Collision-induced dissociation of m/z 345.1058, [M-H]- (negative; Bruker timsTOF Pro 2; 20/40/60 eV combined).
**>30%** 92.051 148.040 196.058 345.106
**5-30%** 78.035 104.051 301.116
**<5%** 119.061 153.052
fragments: 196.058 C10H8F2NO-; 148.040 C8H6NO2-; 92.051 C6H6N-
formula: C18H16F2N2O3
rdbe: 11
smiles: C1(C(=O)NC(Cc2ccncc2)C(=O)O)CC1c1ccc(F)c(F)c1
